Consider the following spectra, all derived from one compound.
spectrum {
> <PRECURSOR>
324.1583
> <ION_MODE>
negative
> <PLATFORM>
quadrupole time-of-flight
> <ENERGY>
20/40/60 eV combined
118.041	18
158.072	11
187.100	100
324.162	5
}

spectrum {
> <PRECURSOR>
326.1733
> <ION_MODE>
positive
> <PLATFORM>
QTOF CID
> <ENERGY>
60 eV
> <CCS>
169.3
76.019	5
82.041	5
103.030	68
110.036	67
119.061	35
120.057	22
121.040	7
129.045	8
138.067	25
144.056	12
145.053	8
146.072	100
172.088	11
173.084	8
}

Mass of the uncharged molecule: 325.1656 from 324.1583 as [M-H]-, 325.1660 from 326.1733 as [M+H]+.
Elemental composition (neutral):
C16H19N7O
Identify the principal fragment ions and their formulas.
from the [M+H]+ precursor, 146.072 C8H8N3+, 138.067 C6H8N3O+, 119.061 C7H7N2+, 110.036 C4H4N3O+, 103.030 C6H3N2+
Inferred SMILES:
CCn1cc(NC(=O)N2CCN(c3ccc(C#N)cn3)CC2)cn1
